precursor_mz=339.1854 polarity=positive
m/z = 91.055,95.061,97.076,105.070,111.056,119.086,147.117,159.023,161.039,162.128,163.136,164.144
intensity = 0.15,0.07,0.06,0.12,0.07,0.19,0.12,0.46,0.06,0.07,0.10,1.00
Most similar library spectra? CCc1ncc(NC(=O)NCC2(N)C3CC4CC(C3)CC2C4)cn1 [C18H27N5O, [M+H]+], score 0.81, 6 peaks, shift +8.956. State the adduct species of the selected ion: [M+H]+. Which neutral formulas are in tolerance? C16H32ClO3P (+1.1 ppm), C16H26N4O2S (+1.4 ppm), C17H27N2O3P (+6.5 ppm), C18H24F2N2O2 (-7.3 ppm), C20H28ClFO (-9.3 ppm); 36 CHNOPSFCl formulas within 10 ppm. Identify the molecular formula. C16H26N4O2S. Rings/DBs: 6. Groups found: primary amine; sulfonamide; pyrazole. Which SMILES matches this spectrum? C(NS(=O)(=O)c1c(C)n[nH]c1C)C1(N)C2CC3CC(C2)CC1C3. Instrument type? Bruker timsTOF Pro 2. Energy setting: 60 eV. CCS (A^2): 181.3.
